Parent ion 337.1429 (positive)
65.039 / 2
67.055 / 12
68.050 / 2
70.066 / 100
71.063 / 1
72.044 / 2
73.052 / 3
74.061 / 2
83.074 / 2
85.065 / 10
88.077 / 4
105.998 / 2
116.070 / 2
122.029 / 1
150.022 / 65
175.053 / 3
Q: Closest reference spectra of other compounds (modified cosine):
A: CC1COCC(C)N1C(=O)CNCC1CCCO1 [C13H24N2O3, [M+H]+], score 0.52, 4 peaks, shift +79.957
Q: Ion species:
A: [M+H]+
Q: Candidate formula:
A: C13H24N2O6S
Q: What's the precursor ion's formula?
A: C13H25N2O6S+
Q: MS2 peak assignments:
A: 175.053 C6H11N2O2S+; 150.022 C4H8NO3S+; 88.077 C4H10NO+; 85.065 C5H9O+; 73.052 C3H7NO+; 70.066 C4H8N+; 67.055 C5H7+
Q: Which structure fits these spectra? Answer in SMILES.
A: COCCN(C1CCOCC1)S(=O)(=O)N1CCCC1C(=O)O
Q: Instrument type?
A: Bruker timsTOF Pro 2
Q: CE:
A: 60 eV
Q: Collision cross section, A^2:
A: 168.2
